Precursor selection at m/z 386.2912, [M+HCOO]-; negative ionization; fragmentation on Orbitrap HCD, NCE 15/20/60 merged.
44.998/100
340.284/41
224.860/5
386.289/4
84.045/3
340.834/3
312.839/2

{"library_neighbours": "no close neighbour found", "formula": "C20H39NO3", "rdbe": "2", "smiles": "CCCCCCCCCCCCCC=CC(O)C(CO)NC(C)=O", "name": "N-acetylsphingosine"}
